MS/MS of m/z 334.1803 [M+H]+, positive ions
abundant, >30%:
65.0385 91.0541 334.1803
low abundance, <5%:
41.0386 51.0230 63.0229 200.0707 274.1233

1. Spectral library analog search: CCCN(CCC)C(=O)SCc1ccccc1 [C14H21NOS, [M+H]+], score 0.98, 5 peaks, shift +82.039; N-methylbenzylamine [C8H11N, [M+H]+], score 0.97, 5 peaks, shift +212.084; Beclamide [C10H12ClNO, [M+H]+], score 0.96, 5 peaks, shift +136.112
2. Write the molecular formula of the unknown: C22H23NO2
3. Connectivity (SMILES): CCCCc1c(O)cc(-c2ccccc2)n(Cc2ccccc2)c1=O
4. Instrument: Orbitrap ID-X, MSn scans merged into one pseudo-MS2
5. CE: merged NCE 20/40/45/60
